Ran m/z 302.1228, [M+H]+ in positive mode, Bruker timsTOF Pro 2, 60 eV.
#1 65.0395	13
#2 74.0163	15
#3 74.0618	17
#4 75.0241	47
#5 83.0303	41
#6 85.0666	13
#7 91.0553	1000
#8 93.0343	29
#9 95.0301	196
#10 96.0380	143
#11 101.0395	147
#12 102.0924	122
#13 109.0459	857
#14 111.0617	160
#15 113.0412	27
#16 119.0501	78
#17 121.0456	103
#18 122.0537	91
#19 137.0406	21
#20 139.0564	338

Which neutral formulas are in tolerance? C14H20FNO3S (+2.4 ppm), C9H15N7O5 (+6.8 ppm), C12H20ClN5S (+9.1 ppm); 34 CHNOPSFCl formulas within 10 ppm
What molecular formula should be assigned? C14H20FNO3S
Annotated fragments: 109.0459 C7H6F+; 96.0380 C6H5F+; 95.0301 C6H4F+
Elucidated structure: CCCCC(=O)NC(C)c1ccc(S(C)(=O)=O)c(F)c1
